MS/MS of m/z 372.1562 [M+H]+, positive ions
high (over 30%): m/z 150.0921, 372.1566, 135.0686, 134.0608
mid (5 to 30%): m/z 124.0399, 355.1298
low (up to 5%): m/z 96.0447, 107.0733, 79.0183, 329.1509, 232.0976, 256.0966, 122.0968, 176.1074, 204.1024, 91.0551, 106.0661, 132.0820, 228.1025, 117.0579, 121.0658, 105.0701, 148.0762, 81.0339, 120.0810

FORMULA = C19H21N3O5
FRAGMENTS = 150.0921 C9H12NO+; 135.0686 C8H9NO+; 134.0608 C8H8NO+
SMILES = C(N)(=O)c1ccc(CNC(=O)C2CC(=O)N(c3cc(C)ccc3OC)C2)o1
NAME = N-[(5-carbamoylfuran-2-yl)methyl]-1-(2-methoxy-5-methylphenyl)-5-oxopyrrolidine-3-carboxamide
INSTRUMENT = Bruker timsTOF Pro 2
COLLISION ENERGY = stepped 20/40/60 eV
CCS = 184.4
